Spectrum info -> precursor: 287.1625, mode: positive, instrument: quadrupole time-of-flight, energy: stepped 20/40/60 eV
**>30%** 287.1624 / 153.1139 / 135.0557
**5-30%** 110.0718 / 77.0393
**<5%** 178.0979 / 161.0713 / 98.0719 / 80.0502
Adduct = [M+H]+
Neutral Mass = 286.1542
Precursor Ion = C14H19N6O+
Fragments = 153.1139 C7H13N4+; 135.0557 C7H7N2O+; 110.0718 C5H8N3+
Formula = C14H18N6O
Rdbe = 9
Groups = amide, pyrazole
Smiles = CCc1nnc2n1CCN(C(=O)c1n[nH]c3c1CCC3)C2
